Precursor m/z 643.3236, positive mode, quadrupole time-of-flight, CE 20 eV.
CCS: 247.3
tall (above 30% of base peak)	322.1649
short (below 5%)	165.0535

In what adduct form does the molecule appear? [2M+H]+. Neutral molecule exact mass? 321.1576. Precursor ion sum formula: C34H47N2O10+. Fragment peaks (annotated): 322.1649 C17H24NO5+. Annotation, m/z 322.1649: C17H24NO5+. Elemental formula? C17H23NO5. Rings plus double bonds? 7. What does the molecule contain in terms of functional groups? carboxylic acid, amide, benzene ring, pyrrolidine. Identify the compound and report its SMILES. CCCOc1ccc(C(=O)N2CCC(C(=O)O)C2)cc1OCC.
